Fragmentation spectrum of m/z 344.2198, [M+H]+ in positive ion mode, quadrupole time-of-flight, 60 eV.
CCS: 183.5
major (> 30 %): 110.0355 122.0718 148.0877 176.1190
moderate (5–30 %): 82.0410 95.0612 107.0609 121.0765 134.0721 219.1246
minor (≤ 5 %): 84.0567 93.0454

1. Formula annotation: C17H25N7O
2. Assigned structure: Cc1ccc(N2CCCC(NC(=O)Nc3ccn(C(C)C)n3)C2)nn1
3. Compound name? 1-[1-(6-methylpyridazin-3-yl)piperidin-3-yl]-3-[1-(propan-2-yl)-1H-pyrazol-3-yl]urea
